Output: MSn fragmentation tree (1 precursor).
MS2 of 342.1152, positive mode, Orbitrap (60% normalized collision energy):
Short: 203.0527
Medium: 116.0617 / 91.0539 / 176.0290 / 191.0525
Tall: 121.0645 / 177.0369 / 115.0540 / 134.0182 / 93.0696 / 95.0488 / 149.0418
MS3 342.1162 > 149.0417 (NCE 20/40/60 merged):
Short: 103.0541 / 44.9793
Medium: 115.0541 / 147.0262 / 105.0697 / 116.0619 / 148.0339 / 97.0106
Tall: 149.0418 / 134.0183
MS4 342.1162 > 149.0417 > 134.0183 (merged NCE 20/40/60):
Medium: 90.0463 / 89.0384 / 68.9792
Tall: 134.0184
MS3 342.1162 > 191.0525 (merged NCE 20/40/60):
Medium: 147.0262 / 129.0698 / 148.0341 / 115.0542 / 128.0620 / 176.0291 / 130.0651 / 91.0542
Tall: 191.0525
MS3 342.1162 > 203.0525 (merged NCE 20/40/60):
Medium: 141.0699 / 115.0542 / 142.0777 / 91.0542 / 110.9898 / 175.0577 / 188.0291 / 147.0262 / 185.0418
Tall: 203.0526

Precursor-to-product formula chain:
C19H20NO3S+ -(C10H11NO3)-> C9H9S+ -(CH3)-> C8H6S+
adduct: [M+H]+
formula: C19H19NO3S
smiles: CC(Oc1ccccc1)C(=O)NCCc1ccc(-c2ccoc2)s1
